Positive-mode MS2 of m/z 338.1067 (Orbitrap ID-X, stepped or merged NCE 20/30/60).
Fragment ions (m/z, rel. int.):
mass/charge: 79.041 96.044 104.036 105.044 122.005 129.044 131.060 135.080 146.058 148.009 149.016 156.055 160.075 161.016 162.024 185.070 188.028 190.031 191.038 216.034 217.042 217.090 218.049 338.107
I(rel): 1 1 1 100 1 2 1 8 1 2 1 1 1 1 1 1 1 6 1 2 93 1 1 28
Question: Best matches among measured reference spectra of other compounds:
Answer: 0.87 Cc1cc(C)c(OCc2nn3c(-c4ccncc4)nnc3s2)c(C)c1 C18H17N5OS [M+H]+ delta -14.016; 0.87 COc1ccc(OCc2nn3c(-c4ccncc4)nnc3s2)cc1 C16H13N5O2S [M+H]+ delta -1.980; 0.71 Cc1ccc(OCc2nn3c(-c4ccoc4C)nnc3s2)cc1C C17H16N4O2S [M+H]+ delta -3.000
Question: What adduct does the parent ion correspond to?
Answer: [M+H]+
Question: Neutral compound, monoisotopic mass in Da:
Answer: 337.0997
Question: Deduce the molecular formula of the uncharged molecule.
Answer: C17H15N5OS
Question: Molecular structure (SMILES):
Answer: Cc1cccc(C)c1OCc1nn2c(-c3ccccn3)nnc2s1
